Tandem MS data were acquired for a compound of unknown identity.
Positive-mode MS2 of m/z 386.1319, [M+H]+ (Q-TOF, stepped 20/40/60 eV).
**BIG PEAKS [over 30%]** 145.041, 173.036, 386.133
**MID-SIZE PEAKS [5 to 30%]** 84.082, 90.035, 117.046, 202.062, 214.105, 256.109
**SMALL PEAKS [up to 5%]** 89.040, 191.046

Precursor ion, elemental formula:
C20H18F2N3O3+
Fragment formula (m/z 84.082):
C5H10N+
Notable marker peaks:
84.082 = tetrahydropyridinium (piperidine type)
What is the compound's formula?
C20H17F2N3O3
What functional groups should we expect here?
amide, benzene ring, piperidine, aryl fluoride
In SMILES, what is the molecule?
O=C(c1n[nH]c2ccccc2c1=O)N1CCC(Oc2ccc(F)cc2F)CC1
